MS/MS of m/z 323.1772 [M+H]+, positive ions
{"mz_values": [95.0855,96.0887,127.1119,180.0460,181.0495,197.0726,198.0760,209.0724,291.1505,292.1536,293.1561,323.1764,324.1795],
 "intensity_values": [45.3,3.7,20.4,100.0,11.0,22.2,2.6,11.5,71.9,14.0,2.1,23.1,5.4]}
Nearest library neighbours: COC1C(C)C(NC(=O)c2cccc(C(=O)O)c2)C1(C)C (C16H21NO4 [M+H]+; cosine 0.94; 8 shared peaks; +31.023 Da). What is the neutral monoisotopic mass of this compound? 322.1693. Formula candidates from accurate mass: C10H23FN8OS (-0.1 ppm), C17H23FN2O3 (+2.0 ppm), C12H24ClFN6O (+4.7 ppm); 28 CHNOPSFCl formulas within 10 ppm. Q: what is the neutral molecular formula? C17H23FN2O3. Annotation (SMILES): COC1(C)CC(NC(=O)c2cc(NC(C)=O)ccc2F)C1(C)C. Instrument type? Bruker timsTOF Pro 2. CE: 20 eV. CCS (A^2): 179.4.
